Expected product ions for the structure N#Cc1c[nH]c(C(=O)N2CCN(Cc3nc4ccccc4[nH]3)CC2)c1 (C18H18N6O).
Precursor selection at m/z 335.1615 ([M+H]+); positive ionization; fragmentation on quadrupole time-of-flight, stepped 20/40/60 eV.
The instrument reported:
99.092: 50; 104.050: 9; 119.024: 4; 131.061: 100; 217.130: 95
218.112: 4; 335.163: 62
